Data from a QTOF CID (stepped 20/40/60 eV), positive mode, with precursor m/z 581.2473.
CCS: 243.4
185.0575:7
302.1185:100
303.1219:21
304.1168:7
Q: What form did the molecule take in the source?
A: [2M+Na]+
Q: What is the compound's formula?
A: C15H21NO2S
Q: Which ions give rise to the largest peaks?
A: 302.1185 C15H21NNaO2S+, 185.0575 C10H10NaO2+
Q: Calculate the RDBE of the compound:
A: 6
Q: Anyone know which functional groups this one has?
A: amide; phenol; thioether; benzene ring
Q: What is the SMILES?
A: CC(C)c1ccc(O)c(C(=O)N2CCCSCC2)c1
Q: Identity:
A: 4-(propan-2-yl)-2-(1,4-thiazepane-4-carbonyl)phenol
